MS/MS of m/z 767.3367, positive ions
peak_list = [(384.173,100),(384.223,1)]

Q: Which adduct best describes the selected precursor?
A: [2M+H]+
Q: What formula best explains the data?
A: C21H22FN3O3
Q: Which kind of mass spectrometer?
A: Bruker timsTOF Pro 2
Q: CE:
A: 20 eV
Q: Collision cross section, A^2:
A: 262.5
